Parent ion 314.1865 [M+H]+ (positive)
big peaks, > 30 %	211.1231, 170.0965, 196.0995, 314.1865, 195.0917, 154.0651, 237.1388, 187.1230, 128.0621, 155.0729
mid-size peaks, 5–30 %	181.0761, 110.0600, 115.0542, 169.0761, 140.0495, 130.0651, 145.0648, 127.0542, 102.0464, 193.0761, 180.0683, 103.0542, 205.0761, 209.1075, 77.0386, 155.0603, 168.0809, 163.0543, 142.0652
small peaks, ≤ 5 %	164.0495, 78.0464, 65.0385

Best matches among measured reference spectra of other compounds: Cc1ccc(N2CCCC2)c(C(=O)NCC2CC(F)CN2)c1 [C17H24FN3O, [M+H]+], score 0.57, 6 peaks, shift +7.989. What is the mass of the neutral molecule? 313.1790. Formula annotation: C18H23N3O2. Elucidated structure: Cc1cc(C)c2ccnc(N3CC(O)C(CC(N)=O)C3)c2c1C. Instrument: Orbitrap ID-X, MSn scans merged into one pseudo-MS2. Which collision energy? merged NCE 20/40/45/60.
